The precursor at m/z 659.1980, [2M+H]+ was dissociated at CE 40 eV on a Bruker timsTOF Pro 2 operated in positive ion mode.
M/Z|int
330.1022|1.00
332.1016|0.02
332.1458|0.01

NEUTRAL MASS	329.0946
FORMULA	C15H15N5O2S
PRECURSOR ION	C30H31N10O4S2+
